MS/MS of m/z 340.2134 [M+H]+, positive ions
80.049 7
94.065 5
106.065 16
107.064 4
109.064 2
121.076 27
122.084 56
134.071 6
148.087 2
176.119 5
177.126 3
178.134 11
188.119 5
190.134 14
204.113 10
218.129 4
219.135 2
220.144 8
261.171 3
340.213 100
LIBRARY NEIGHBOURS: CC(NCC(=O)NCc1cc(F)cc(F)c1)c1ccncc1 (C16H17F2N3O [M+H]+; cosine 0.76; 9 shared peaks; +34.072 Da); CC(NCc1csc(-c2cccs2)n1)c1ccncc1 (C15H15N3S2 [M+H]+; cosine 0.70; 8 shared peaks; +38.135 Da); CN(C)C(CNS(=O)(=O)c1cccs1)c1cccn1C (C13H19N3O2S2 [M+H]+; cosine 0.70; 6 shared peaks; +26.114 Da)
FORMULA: C19H25N5O
SMILES: CC(NCC(=O)Nc1ccc(N2CCCCC2)nc1)c1ccncc1
INSTRUMENT: Bruker timsTOF Pro 2
COLLISION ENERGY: stepped 20/40/60 eV
CCS: 182.1
